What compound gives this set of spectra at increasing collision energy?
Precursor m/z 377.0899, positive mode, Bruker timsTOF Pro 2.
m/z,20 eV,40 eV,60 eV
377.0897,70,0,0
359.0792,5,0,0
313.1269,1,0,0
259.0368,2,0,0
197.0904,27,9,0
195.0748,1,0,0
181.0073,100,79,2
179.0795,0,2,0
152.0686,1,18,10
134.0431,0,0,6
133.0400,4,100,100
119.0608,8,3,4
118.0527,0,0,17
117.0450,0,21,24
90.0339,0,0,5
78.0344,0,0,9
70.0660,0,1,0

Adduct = [M+H]+
Formula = C14H15F3N4O3S
Smiles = c12ncccc1c(S(=O)(=O)NC1CCCN(CC(F)(F)F)C1=O)c[nH]2
Name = N-[2-oxo-1-(2,2,2-trifluoroethyl)piperidin-3-yl]-1H-pyrrolo[2,3-b]pyridine-3-sulfonamide
